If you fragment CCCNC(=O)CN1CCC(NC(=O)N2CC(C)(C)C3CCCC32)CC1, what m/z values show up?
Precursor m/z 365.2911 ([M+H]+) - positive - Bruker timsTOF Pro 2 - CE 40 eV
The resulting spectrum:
[81.070,6%] "C6H9+" | [96.044,2%] "C5H6NO+" | [96.081,10%] "C6H10N+" | [109.065,7%] "C7H9O+" | [109.101,29%] "C8H13+" | [121.102,2%] "C9H13+" | [123.117,16%] "C9H15+" | [129.102,3%] "C6H13N2O+" | [138.128,2%] "C9H16N+" | [139.087,100%] "C7H11N2O+" | [140.144,16%] "C9H18N+" | [166.123,28%] "C10H16NO+" | [183.150,4%] "C10H19N2O+" | [226.155,47%] "C11H20N3O2+" | [235.180,4%] "C14H23N2O+" | [249.197,5%] "C15H25N2O+"
